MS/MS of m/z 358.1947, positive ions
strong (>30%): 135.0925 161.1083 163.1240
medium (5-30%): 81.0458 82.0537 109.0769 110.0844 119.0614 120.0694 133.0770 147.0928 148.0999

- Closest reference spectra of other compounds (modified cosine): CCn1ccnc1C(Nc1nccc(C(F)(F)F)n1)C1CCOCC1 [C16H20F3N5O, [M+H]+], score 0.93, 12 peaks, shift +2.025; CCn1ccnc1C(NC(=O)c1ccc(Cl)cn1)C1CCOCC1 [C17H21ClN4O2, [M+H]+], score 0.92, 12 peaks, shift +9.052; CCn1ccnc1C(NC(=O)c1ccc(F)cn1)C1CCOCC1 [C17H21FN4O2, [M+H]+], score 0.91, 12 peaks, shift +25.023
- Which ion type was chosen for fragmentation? [M+H]+
- Determine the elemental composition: C17H25F2N3O3
- Molecular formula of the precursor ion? C17H26F2N3O3+
- Present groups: amide; alcohol; imidazole
- Predicted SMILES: CCn1ccnc1C(NC(=O)C(F)(F)C1(O)CCC1)C1CCOCC1
- MS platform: Bruker timsTOF Pro 2
- CE: 60 eV
- Collision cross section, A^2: 180.9
